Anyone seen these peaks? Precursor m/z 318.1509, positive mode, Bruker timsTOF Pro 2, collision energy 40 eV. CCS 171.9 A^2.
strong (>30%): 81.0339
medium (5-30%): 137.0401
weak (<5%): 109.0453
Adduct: [M+H]+
Formula: C18H20FNO3
Fragments: 137.0401 C8H6FO+, 81.0339 C5H5O+
Diagnostic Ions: 109.0453 = fluorobenzyl
Rdbe: 9
Smiles: c1cc(C(=O)N(Cc2ccco2)CC2CCCO2)cc(F)c1C
